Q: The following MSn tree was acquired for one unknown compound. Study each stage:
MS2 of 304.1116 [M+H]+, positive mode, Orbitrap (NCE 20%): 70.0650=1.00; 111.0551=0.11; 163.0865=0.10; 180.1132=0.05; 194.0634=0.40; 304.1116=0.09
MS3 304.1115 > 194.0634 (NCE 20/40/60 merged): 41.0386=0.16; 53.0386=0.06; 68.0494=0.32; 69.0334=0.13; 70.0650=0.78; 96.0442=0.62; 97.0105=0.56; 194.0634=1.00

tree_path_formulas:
C15H18N3O2S+ -(C5H6N2O)-> C10H12NOS+
{"formula": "C15H17N3O2S", "smiles": "Cc1ccc(OC2CCN(C(=O)Cc3cccs3)C2)nn1"}
